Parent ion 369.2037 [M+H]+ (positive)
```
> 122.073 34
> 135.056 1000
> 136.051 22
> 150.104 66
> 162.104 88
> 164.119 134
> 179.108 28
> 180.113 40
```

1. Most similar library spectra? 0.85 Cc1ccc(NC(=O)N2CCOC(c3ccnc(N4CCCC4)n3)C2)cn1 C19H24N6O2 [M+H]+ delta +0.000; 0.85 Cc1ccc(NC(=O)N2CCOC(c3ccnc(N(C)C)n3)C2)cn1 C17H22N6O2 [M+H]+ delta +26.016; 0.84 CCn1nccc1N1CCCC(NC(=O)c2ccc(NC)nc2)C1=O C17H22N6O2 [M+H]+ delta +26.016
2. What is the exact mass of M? 368.1961
3. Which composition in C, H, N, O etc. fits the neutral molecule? C19H24N6O2
4. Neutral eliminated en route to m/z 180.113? C10H11N3O
5. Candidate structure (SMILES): Cc1cc(NC(=O)N2CCOC(c3ccnc(N4CCCC4)n3)C2)ccn1
6. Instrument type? Bruker timsTOF Pro 2
7. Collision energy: 60 eV
8. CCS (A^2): 186.2
